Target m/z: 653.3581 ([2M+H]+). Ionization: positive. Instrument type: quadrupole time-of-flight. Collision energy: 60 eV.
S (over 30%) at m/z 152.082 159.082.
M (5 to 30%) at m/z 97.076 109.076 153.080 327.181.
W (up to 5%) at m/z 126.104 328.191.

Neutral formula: C18H22N4O2
Annotated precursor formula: C36H45N8O4+
Peak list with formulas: 327.181 C18H23N4O2+; 159.082 C11H11O+; 152.082 C7H10N3O+
What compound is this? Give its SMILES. Cc1cc(CNC(=O)NC(C)c2oc3ccccc3c2C)n(C)n1
Molecule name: 3-[(1,3-dimethyl-1H-pyrazol-5-yl)methyl]-1-[(1R)-1-(3-methyl-1-benzofuran-2-yl)ethyl]urea
